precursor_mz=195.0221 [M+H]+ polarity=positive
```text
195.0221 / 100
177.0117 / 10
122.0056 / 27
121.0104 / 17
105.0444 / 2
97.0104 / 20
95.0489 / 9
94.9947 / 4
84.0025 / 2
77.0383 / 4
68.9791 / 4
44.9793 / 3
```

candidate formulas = C8H6N2O2S (-0.9 ppm), C6H8FO4P (+2.1 ppm), C5H4F2N2O4 (+4.7 ppm); 5 CHNOPSFCl formulas within 5 ppm
formula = C8H6N2O2S
fragments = 177.0117 C8H5N2OS+
smiles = O=C(O)c1cc(-c2cccs2)[nH]n1
instrument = Orbitrap ID-X
collision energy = NCE 15/20/45/60 merged
